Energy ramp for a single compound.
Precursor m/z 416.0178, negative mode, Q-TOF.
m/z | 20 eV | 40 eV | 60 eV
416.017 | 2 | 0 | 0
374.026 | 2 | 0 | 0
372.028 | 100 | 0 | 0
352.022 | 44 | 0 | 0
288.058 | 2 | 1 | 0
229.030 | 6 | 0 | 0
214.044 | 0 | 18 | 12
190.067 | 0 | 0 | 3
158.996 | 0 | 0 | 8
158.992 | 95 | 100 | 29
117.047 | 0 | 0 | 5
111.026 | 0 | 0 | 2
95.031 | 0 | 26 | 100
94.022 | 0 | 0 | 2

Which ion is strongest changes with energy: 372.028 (C17H11FN3O2S2-) at the low end, 95.031 (C6H4F-) at the high end.
{"adduct": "[M-H]-", "fragments": "372.028 C17H11FN3O2S2-; 352.022 C17H10N3O2S2-; 214.044 C11H8N3S-; 158.992 C6H4FO2S-; 95.031 C6H4F-", "formula": "C18H12FN3O4S2", "smiles": "O=C(O)c1cc(S(=O)(=O)Nc2ccc(-c3cn4ccsc4n3)cc2)ccc1F"}
